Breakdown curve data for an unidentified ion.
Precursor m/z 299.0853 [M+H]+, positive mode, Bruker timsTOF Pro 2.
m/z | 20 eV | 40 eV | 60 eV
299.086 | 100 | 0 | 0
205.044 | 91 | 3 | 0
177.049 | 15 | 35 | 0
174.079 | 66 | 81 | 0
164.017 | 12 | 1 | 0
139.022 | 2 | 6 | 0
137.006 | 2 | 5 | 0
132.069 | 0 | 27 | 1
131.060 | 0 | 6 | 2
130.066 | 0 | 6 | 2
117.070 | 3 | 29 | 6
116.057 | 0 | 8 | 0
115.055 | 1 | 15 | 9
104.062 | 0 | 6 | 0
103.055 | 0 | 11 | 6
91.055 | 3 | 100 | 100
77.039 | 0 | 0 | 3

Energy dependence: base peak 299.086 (C16H15N2O2S+) at low CE -> 91.055 (C7H7+) at high CE.
Elemental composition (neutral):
C16H14N2O2S
Elucidated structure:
Oc1ccccc1SCc1nnc(Cc2ccccc2)o1
